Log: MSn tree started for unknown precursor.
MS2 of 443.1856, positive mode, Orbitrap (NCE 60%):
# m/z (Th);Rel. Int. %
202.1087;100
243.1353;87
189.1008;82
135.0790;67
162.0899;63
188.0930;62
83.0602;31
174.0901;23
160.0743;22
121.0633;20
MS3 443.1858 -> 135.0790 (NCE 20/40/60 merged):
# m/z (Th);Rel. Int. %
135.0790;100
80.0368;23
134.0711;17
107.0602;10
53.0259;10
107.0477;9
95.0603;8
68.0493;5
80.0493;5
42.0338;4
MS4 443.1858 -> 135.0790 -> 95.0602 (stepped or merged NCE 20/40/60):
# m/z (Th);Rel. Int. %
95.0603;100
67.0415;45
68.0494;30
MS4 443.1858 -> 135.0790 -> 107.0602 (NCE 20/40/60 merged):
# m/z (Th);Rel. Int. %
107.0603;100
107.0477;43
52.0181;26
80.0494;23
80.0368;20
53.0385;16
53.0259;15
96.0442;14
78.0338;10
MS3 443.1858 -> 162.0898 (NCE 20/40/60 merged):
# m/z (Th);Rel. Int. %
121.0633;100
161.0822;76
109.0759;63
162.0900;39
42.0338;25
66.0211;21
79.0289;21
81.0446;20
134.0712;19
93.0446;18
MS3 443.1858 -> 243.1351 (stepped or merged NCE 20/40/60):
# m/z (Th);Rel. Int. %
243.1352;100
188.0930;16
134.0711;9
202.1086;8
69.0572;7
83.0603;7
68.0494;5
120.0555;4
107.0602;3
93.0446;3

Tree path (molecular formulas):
C21H27N6O3S+ -(C14H18N3O3S)-> C7H9N3+ -(C2H2N)-> C5H7N2+
C21H27N6O3S+ -(C14H18N3O3S)-> C7H9N3+ -(CH2N)-> C6H7N2+
C21H27N6O3S+ -(C13H17N2O3S)-> C8H10N4+
C21H27N6O3S+ -(C9H12O3S)-> C12H15N6+
{"adduct": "[M+H]+", "formula": "C21H26N6O3S", "smiles": "COc1cc(S(=O)(=O)N2CCN(c3cc(-n4ccnc4C)ncn3)CC2)c(C)cc1C"}
